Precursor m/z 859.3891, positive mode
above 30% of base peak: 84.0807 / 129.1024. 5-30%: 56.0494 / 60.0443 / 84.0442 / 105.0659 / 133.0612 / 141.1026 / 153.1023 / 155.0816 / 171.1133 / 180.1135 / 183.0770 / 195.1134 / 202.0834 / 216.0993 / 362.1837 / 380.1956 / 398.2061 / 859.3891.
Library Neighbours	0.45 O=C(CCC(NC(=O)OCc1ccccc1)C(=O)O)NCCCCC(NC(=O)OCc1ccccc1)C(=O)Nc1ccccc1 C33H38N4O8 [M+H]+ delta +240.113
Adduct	[M+H]+
Formula	C33H54N12O15
Name	Nonathymulin
Smiles	CC(NC(=O)C1CCC(=O)N1)C(=O)NC(CCCCN)C(=O)NC(CO)C(=O)NC(CCC(N)=O)C(=O)NCC(=O)NCC(=O)NC(CO)C(=O)NC(CC(N)=O)C(=O)O
Instrument	Orbitrap ID-X, MSn scans merged into one pseudo-MS2
Collision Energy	stepped or merged NCE 20/30/40/45/60
